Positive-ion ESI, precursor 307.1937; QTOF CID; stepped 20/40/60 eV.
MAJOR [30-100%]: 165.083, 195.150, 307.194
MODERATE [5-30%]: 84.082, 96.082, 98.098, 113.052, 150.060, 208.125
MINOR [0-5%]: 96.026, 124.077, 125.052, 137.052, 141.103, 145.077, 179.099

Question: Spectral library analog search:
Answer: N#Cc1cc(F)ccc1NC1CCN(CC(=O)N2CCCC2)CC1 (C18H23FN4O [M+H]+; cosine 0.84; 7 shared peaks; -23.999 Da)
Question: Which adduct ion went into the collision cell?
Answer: [M+H]+
Question: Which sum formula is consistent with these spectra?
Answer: C16H23FN4O
Question: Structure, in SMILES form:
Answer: O=C(CN1CCC(Nc2ncccc2F)CC1)N1CCCC1
